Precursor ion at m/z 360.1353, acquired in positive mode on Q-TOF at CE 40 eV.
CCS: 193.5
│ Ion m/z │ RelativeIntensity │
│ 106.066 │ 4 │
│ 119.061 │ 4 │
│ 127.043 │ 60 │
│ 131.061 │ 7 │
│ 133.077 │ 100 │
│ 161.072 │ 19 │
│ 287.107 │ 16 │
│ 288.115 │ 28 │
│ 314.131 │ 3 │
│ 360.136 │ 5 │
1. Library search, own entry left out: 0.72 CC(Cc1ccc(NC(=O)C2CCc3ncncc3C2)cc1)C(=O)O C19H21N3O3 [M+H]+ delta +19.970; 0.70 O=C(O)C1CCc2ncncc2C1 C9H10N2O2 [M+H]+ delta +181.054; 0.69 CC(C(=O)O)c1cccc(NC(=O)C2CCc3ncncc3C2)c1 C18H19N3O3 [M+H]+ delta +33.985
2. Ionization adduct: [M+H]+
3. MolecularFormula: C18H18FN3O4
4. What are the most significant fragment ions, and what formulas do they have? 288.115 C15H15FN3O2+; 127.043 C6H6FNO+
5. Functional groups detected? carboxylic acid; amide; benzene ring; pyrimidine; aryl fluoride
6. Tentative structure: CC(Oc1ccc(NC(=O)C2CCc3ncncc3C2)cc1F)C(=O)O
